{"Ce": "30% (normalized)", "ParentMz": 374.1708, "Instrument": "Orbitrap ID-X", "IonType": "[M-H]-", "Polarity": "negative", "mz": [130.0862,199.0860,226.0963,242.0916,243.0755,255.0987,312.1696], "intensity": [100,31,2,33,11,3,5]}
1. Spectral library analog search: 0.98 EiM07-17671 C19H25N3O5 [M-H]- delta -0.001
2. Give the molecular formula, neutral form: C19H25N3O5
3. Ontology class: Carboxylic acids and derivatives
4. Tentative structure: O=C(O)C(CC(C)C)NC(=O)C(C(C)C)n1c(=O)[nH]c2ccccc2c1=O
5. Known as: EiM07-17670
